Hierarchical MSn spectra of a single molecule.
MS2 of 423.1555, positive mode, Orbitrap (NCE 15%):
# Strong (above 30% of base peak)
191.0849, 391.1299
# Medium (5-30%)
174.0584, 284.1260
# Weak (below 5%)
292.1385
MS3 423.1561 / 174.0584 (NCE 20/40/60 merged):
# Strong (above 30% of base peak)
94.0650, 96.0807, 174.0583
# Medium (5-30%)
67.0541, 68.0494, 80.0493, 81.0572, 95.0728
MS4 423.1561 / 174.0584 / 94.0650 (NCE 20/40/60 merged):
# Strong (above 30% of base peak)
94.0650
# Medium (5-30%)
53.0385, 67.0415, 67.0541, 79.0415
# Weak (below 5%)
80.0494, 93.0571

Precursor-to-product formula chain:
C18H26F3N2O4S+, minus C11H14F3NO2 gives C7H12NO2S+, minus CH4O2S gives C6H8N+
Adduct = [M+H]+
Formula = C18H25F3N2O4S
Smiles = COC1(CNC(=O)CCc2ccc(C(F)(F)F)cc2)CCN(S(C)(=O)=O)CC1
